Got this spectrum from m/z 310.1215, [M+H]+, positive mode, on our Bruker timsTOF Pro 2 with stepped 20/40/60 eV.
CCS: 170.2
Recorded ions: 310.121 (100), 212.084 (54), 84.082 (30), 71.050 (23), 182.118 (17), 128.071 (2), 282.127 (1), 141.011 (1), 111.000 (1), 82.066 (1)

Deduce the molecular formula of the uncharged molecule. C16H20ClNO3. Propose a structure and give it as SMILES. C1CCC(C(=O)N2CCC(Oc3ccccc3Cl)CC2)O1. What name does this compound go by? 4-(2-chlorophenoxy)-1-(oxolane-2-carbonyl)piperidine.
